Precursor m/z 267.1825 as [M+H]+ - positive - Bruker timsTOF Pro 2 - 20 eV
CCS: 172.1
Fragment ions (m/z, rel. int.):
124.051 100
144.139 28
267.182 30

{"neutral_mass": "266.1743", "formula": "C13H22N4O2", "smiles": "CC(C)CC1COCCN1C(=O)Nc1cnn(C)c1"}
